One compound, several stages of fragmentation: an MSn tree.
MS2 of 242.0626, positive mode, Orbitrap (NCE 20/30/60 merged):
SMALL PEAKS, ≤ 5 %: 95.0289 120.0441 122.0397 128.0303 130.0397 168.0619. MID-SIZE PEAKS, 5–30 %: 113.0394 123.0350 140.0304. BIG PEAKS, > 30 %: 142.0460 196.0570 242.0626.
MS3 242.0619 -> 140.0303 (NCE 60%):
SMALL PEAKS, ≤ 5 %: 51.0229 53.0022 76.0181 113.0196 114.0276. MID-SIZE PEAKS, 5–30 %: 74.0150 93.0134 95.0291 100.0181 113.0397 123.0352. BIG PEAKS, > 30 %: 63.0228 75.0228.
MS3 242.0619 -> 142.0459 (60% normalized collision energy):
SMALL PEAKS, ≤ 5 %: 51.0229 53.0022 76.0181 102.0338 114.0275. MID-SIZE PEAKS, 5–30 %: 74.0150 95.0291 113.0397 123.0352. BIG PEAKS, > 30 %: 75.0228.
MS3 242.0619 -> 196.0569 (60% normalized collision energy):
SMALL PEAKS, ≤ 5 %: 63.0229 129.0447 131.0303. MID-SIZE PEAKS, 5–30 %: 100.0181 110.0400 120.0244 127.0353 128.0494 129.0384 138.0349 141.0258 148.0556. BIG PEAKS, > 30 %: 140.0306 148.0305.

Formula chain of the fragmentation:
C11H10F2NO3+ -(C4H6O3)-> C7H4F2N+
C11H10F2NO3+ -(C4H4O3)-> C7H6F2N+
C11H10F2NO3+ -(CH2O2)-> C10H8F2NO+
Adduct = [M+H]+
Formula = C11H9F2NO3
Smiles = O=C(O)C1CC(=O)N(c2c(F)cccc2F)C1
